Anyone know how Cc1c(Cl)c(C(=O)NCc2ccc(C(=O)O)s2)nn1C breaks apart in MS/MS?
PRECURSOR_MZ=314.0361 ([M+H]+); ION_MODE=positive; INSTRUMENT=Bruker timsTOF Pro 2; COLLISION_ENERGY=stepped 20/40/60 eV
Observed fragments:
<mzs>141.0012 113.0061 157.0171 97.0113 85.0113</mzs>
<intensities>100 22 16 9 5</intensities>
<annotation>"C6H5O2S+" "C5H5OS+" "C6H6ClN2O+" "C5H5S+" "C4H5S+"</annotation>
CCS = 220.8
